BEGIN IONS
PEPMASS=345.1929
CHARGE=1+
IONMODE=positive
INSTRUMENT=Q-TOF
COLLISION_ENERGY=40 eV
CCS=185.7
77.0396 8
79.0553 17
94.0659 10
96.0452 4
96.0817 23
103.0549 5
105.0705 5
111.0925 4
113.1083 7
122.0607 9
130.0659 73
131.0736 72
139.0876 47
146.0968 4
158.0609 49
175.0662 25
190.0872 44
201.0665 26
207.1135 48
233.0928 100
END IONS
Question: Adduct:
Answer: [M+H]+
Question: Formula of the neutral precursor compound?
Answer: C18H24N4O3
Question: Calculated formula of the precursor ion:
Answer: C18H25N4O3+
Question: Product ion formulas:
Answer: 233.0928 C12H13N2O3+; 207.1135 C11H15N2O2+; 201.0665 C11H9N2O2+; 190.0872 C11H12NO2+; 158.0609 C10H8NO+; 139.0876 C7H11N2O+; 131.0736 C9H9N+; 130.0659 C9H8N+
Question: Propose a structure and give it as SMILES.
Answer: COC(=O)c1ccc(CNC(=O)NCC23CC(CN2)C3)nc1C1CC1
Question: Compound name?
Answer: methyl 6-({[({2-azabicyclo[2.1.1]hexan-1-yl}methyl)carbamoyl]amino}methyl)-2-cyclopropylpyridine-3-carboxylate
